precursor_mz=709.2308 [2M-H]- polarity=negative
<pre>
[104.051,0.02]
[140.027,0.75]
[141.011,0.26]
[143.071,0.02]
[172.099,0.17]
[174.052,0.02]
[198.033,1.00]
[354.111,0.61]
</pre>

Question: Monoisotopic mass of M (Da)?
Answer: 355.1187
Question: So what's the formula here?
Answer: C17H22ClNO5
Question: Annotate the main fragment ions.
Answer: 354.111 C17H21ClNO5-; 198.033 C9H9ClNO2-; 172.099 C8H14NO3-; 141.011 C7H6ClO-; 140.027 C7H7ClN-
Question: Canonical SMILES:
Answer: Cc1ccc(Cl)c(OCC(=O)NCC(C(=O)O)C2CCOCC2)c1
Question: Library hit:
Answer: 3-[2-(2-chloro-5-methylphenoxy)acetamido]-2-(oxan-4-yl)propanoic acid
Question: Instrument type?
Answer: Bruker timsTOF Pro 2
Question: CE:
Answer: 60 eV
Question: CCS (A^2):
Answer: 256.0
